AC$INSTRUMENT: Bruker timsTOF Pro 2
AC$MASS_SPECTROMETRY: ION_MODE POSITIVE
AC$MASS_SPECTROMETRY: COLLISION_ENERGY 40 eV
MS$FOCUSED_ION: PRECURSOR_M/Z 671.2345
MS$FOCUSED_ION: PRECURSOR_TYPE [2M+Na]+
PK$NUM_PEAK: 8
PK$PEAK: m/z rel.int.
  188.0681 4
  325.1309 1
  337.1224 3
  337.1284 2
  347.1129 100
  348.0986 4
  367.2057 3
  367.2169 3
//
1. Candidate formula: C17H16N4O3
2. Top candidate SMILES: O=C(Nc1cc2n(n1)CCC2)c1cccc(N2C(=O)CCC2=O)c1
